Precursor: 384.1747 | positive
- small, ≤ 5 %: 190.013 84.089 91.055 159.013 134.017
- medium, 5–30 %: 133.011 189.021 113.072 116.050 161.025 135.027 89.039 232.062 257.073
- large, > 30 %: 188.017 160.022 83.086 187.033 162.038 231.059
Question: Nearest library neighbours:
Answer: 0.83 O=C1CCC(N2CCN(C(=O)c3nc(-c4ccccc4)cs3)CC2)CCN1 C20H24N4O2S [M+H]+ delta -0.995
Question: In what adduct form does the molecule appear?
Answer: [M+H]+
Question: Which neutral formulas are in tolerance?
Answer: C21H25N3O2S (+1.8 ppm), C13H29N5O4S2 (+3.5 ppm), C21H22FN3O3 (+7.6 ppm); 80 CHNOPSFCl formulas within 10 ppm
Question: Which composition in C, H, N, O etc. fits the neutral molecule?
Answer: C21H25N3O2S
Question: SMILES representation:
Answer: O=C(c1nc(-c2ccccc2)cs1)N1CCN(C(=O)C2CCCCC2)CC1
Question: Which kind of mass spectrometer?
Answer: Bruker timsTOF Pro 2
Question: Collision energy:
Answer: 60 eV
Question: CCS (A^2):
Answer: 189.9
